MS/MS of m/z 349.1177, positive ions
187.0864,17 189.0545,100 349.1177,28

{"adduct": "[M+H]+", "candidate_formulas": "C20H16N2O4 (-1.7 ppm), C12H18ClFN6O3 (-2.5 ppm), C13H22ClN4O3P (-4.0 ppm); 48 CHNOPSFCl formulas within 5 ppm", "formula": "C20H16N2O4", "fragments": "189.0545 C11H9O3+, 187.0864 C11H11N2O+", "smiles": "Cc1nc2ccccc2c(=O)n1CCOC(=O)c1cc2ccccc2o1", "name": "2-(2-methyl-4-oxo-3(4H)-quinazolinyl)ethyl 1-benzofuran-2-carboxylate", "instrument": "Orbitrap ID-X", "collision_energy": "NCE 20"}
